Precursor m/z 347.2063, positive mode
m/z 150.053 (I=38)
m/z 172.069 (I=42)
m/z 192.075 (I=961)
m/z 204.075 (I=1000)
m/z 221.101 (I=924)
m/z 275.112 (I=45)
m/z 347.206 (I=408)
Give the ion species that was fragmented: [M+H]+
Monoisotopic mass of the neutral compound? 346.1980
Which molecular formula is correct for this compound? C16H25F3N4O
Q: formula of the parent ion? C16H26F3N4O+
Give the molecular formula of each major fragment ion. 221.101 C8H12F3N4+, 204.075 C8H9F3N3+, 192.075 C7H9F3N3+
SMILES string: CCCC(CCC)C(=O)NCc1nnc2n1CCC(C(F)(F)F)C2
Best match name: 2-propyl-N-{[7-(trifluoromethyl)-5H,6H,7H,8H-[1,2,4]triazolo[4,3-a]pyridin-3-yl]methyl}pentanamide
Instrument: Bruker timsTOF Pro 2
Collision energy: 40 eV
Collision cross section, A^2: 183.5
